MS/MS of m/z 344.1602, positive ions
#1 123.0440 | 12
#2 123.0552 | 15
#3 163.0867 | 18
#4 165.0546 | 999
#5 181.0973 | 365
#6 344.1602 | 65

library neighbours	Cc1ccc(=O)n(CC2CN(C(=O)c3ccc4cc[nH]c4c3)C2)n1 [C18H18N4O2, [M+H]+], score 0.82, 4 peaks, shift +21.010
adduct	[M+H]+
formula	C18H21N3O4
smiles	COc1ccc(C(=O)N2CC(Cn3nc(C)ccc3=O)C2)c(OC)c1
instrument	Orbitrap ID-X
collision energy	30% (normalized)
